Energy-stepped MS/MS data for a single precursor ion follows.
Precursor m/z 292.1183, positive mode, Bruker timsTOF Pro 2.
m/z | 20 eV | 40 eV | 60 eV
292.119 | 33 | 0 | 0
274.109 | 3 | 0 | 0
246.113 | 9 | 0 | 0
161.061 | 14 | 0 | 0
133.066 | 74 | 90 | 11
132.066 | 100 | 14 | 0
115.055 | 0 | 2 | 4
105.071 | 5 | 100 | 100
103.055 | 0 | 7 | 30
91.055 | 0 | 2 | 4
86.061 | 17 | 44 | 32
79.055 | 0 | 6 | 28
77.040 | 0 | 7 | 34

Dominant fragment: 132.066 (C5H10NO3+) at low energy, 105.071 (C8H9+) at high energy.
{"adduct": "[M+H]+", "fragments": "161.061 C10H9O2+, 133.066 C9H9O+, 132.066 C5H10NO3+, 105.071 C8H9+, 103.055 C8H7+, 86.061 C4H8NO+, 79.055 C6H7+, 77.040 C6H5+", "formula": "C15H17NO5", "smiles": "O=C(O)C1COCCN1C(=O)C1COc2ccccc2C1"}
